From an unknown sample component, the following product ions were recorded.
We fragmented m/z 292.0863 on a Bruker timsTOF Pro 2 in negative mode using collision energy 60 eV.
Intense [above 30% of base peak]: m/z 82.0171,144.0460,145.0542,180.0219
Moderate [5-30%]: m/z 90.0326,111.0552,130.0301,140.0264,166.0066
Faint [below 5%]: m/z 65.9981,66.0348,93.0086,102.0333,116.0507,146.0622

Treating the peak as [M-H]- leaves a neutral of 292.0863 + 1.0073 = 293.0936 Da.
Of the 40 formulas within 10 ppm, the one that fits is C14H16ClN3O2 (+1.6 ppm, RDBE 8).
Going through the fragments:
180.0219 C9H7ClNO-, loss of C5H8N2O
166.0066 C8H5ClNO-, loss of C6H10N2O
144.0460 C9H6NO-, loss of C5H9ClN2O
140.0264 C7H7ClN-, loss of C7H8N2O2
130.0301 C8H4NO-, loss of C6H11ClN2O
111.0552 C5H7N2O-, loss of C9H8ClNO
102.0333 C7H4N-, loss of C7H11ClN2O2
Match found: C14H16ClN3O2 / CCn1cc(OCC(=O)Nc2cc(Cl)ccc2C)cn1
